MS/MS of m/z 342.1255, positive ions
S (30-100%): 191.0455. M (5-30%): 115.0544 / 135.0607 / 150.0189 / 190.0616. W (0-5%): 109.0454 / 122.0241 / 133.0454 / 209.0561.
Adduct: [M+H]+
Neutral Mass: 341.1176
Candidate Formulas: C18H16FN3O3 (+1.9 ppm), C13H25ClFN3S2 (+5.8 ppm), C13H25ClNO5P (+6.8 ppm); 65 CHNOPSFCl formulas within 10 ppm
Formula: C18H16FN3O3
Smiles: c1cc(C2CC2NC(=O)c2c(C)oc3ncn(C)c(=O)c23)ccc1F
Instrument: Bruker timsTOF Pro 2
Collision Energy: 40 eV
Ccs: 182.3
